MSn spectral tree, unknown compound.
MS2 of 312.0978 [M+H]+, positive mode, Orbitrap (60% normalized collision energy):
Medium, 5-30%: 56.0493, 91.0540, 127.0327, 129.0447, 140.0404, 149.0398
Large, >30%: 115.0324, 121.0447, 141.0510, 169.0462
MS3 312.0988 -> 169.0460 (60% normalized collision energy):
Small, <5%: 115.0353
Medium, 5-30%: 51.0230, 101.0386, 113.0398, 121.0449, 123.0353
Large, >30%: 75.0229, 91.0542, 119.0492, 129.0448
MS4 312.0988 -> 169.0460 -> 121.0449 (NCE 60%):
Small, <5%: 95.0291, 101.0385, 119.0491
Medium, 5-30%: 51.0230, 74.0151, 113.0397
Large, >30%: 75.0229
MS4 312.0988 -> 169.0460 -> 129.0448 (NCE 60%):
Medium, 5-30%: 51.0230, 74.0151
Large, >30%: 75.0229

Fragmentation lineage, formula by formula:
C14H16F2N3OS+ -(C5H9N3S)-> C9H7F2O+ -(CHFO)-> C8H6F+
Formula	C14H15F2N3OS
Smiles	NCCc1c[nH]c(=S)n1C1COc2c(F)cc(F)cc2C1
Name	Etamicastat
